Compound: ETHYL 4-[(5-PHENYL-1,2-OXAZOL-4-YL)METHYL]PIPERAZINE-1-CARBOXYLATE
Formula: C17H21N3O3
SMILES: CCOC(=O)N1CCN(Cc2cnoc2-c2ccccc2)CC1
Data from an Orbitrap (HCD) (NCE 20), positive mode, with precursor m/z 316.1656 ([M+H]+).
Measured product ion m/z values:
{"mzs": [158.060, 159.113, 105.033, 316.165, 113.071], "intensities": [1000, 197, 65, 62, 53], "ann": ["C10H8NO+", "C7H15N2O2+", "", "C17H22N3O3+", "C5H9N2O+"]}
